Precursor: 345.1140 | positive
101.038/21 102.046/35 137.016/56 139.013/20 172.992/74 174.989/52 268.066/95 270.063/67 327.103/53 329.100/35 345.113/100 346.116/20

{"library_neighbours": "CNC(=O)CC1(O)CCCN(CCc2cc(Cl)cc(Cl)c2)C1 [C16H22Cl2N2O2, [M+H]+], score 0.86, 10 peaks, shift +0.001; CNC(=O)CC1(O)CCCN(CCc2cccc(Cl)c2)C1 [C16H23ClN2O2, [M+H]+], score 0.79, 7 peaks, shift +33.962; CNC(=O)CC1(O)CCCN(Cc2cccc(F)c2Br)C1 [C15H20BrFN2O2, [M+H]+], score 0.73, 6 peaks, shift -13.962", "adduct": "[M+H]+", "candidate_formulas": "C15H13F5N4 (+2.0 ppm), C11H24N2O6S2 (-2.5 ppm), C16H22Cl2N2O2 (+2.6 ppm), C11H22ClFN4O3S (-5.2 ppm); 93 CHNOPSFCl formulas within 10 ppm", "formula": "C16H22Cl2N2O2", "fragments": "327.103 C16H21Cl2N2O+, 268.066 C14H16Cl2N+, 172.992 C8H7Cl2+, 137.016 C8H6Cl+, 102.046 C8H6+, 101.038 C8H5+", "rdbe": "6", "name": "2-{1-[2-(2,6-dichlorophenyl)ethyl]-3-hydroxypiperidin-3-yl}-N-methylacetamide", "smiles": "CNC(=O)CC1(O)CCCN(CCc2c(Cl)cccc2Cl)C1", "instrument": "Bruker timsTOF Pro 2", "collision_energy": "20/40/60 eV combined", "ccs": "172.8"}
